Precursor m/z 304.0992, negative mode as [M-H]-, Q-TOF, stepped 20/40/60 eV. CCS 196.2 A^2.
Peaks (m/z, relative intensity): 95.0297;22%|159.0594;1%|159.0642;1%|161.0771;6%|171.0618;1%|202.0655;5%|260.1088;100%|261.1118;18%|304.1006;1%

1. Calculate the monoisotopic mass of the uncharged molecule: 305.1063
2. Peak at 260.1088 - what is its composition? C15H15FNO2-
3. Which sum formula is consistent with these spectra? C16H16FNO4
4. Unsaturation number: 9
5. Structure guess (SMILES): CCN(C(=O)c1cc(C(=O)O)co1)C(C)c1ccc(F)cc1
